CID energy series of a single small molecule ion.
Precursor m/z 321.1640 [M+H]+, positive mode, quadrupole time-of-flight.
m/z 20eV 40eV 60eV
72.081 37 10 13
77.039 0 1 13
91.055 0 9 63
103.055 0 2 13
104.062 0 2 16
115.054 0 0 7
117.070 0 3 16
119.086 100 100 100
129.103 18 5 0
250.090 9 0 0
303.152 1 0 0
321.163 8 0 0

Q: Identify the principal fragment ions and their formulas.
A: 129.103 C6H13N2O+, 119.086 C9H11+, 117.070 C9H9+, 104.062 C8H8+, 103.055 C8H7+, 91.055 C7H7+, 77.039 C6H5+, 72.081 C4H10N+
Q: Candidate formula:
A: C17H24N2O2S
Q: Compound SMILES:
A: N(CC(=O)N1CCCC1)C(=O)CSCc1cc(C)ccc1C
